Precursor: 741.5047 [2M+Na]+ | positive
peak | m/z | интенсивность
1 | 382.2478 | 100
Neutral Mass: 359.2573
Formula: C21H33N3O2
Instrument: Bruker timsTOF Pro 2
Collision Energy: stepped 20/40/60 eV
Ccs: 274.6
